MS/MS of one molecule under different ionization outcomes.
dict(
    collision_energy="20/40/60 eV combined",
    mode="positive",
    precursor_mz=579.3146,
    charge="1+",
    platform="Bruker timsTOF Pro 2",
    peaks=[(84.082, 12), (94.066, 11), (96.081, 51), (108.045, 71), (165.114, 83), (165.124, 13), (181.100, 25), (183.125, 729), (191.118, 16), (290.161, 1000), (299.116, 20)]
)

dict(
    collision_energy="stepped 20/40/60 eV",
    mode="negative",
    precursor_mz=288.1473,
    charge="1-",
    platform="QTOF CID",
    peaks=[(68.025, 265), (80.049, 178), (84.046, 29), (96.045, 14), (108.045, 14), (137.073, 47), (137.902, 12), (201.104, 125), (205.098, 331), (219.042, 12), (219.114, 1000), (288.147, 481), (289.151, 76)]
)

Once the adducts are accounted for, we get 289.1537 from 579.3146 as [2M+H]+, 289.1546 from 288.1473 as [M-H]-.
{"formula": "C14H19N5O2", "fragments": "from the [2M+H]+ precursor, 290.161 C14H20N5O2+, 183.125 C8H15N4O+, 165.114 C8H13N4+, 108.045 C6H6NO+, 96.081 C6H10N+", "smiles": "Cc1cc[nH]c1C(=O)N1CCCC(O)(Cn2ccnn2)C1"}
